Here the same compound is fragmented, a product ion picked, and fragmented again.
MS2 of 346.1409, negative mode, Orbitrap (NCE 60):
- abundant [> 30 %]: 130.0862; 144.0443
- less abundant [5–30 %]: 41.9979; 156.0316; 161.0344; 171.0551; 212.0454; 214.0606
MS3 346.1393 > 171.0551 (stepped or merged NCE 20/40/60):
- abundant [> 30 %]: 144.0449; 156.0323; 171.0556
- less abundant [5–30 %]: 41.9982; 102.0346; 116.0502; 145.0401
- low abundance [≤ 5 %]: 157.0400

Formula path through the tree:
C17H20N3O5- -(C7H13NO4)-> C10H7N2O-
adduct: [M-H]-
formula: C17H21N3O5
name: EiM07-17663
smiles: c1ccc2[nH]c(=O)n(C(C)C(=O)NC(C(=O)O)C(C)CC)c(=O)c2c1
